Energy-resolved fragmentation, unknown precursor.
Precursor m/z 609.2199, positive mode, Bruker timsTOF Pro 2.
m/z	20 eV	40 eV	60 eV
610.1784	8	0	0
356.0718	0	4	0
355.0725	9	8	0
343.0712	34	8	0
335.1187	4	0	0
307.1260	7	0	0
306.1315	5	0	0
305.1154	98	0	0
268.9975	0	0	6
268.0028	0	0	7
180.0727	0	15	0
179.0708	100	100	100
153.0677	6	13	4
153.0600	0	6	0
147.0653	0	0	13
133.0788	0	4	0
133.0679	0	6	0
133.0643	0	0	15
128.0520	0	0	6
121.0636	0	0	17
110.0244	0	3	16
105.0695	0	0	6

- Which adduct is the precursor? [2M+H]+
- What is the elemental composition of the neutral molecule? C15H16N2O5
- Structure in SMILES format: Cc1ocnc1C(=O)NC(C)c1ccc(OCC(=O)O)cc1
